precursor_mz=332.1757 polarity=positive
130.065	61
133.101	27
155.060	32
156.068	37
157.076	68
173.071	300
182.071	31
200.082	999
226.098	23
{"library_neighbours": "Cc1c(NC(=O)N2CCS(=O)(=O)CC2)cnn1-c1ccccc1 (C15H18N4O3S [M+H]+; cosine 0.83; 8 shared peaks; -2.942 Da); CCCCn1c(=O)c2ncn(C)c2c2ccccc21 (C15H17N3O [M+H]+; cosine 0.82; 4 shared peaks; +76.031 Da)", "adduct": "[M+H]+", "candidate_formulas": "C21H21N3O (-0.1 ppm), C13H22F5N3O (+0.4 ppm), C13H23ClFN7 (-1.0 ppm), C11H27FN3O5P (+3.6 ppm), C16H21F4N3 (+3.8 ppm); 17 CHNOPSFCl formulas within 5 ppm", "formula": "C21H21N3O", "fragments": "200.082 C11H10N3O+; 182.071 C11H8N3+; 157.076 C10H9N2+; 156.068 C10H8N2+; 155.060 C10H7N2+; 130.065 C9H8N+", "smiles": "Cc1ccc(C(C)NC(=O)c2ccc(-c3cccnc3)nc2)c(C)c1", "instrument": "Orbitrap ID-X", "collision_energy": "60% (normalized)"}
